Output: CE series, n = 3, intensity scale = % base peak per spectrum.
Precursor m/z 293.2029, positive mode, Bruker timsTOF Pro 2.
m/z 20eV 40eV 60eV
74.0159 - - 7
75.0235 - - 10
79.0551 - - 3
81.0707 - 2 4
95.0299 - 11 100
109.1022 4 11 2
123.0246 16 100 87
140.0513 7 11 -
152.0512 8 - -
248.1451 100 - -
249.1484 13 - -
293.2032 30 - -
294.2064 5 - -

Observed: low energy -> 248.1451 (C15H19FNO+) base peak; high energy -> 95.0299 (C6H4F+) base peak.
Which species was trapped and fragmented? [M+H]+. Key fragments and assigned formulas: 248.1451 C15H19FNO+, 140.0513 C7H7FNO+, 123.0246 C7H4FO+, 109.1022 C8H13+, 95.0299 C6H4F+. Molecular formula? C17H25FN2O. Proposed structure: CN(C)C1(CNC(=O)c2ccc(F)cc2)CCCCCC1.
